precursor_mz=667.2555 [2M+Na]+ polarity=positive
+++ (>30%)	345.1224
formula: C16H19FN2O4
precursor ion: C32H38F2N4NaO8+
instrument: Bruker timsTOF Pro 2
collision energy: 20 eV
ccs: 243.1
